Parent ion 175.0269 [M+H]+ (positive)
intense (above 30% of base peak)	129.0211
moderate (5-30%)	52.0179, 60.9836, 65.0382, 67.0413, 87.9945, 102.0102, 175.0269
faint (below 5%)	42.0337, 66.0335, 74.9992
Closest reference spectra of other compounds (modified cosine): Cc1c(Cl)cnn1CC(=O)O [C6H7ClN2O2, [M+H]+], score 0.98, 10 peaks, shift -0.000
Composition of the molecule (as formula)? C6H7ClN2O2
Exercise: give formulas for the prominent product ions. 129.0211 C5H6ClN2+
Canonical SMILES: Cc1nn(CC(=O)O)cc1Cl
Which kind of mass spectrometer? Orbitrap ID-X
Which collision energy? NCE 20/30/60 merged
